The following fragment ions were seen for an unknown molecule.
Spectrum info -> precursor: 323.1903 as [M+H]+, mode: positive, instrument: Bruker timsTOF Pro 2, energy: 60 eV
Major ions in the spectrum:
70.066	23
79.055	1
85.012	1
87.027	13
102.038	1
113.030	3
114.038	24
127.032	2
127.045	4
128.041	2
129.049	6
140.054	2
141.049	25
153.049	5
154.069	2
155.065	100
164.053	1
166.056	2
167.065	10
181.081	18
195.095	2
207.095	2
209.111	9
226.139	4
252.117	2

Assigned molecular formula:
C16H26N4OS
Proposed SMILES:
Cc1nc(N2CCCC(CNC(=O)C3CCCN3)C2)sc1C
Identified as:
N-{[1-(4,5-dimethyl-1,3-thiazol-2-yl)piperidin-3-yl]methyl}pyrrolidine-2-carboxamide
